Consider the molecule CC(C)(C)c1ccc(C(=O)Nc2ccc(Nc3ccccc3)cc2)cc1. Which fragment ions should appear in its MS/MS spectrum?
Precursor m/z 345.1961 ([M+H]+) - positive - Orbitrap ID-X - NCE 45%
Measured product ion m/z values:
> 30 %: 161.096. 5–30 %: 183.092, 345.196. ≤ 5 %: 57.070, 105.034, 268.158.
